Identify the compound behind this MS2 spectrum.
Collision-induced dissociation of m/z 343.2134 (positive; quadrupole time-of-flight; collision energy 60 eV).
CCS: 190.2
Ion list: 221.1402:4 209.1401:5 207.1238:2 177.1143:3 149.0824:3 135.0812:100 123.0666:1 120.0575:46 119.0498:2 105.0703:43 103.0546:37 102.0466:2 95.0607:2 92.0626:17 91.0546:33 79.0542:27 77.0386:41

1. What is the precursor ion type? [M+H]+
2. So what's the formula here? C19H26N4O2
3. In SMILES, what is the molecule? COc1cc(CNc2cc(N3CCCC(CO)C3)ncn2)ccc1C
